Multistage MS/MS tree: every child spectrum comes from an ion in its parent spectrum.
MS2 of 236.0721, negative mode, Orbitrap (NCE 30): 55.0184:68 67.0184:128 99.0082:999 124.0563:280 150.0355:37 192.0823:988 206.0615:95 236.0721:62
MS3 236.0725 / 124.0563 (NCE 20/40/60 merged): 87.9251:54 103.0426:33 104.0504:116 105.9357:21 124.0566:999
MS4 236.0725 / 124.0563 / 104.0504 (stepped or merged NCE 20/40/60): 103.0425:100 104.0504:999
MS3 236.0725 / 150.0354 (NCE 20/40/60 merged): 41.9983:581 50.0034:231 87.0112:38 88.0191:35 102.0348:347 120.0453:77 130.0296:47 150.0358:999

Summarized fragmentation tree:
C12H11FNO3-, minus C5H4O3 gives C7H7FN-, minus FH gives C7H6N-
1. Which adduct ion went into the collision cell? [M-H]-
2. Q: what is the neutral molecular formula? C12H12FNO3
3. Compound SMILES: Cc1ccc(N2CC(C(=O)O)CC2=O)cc1F
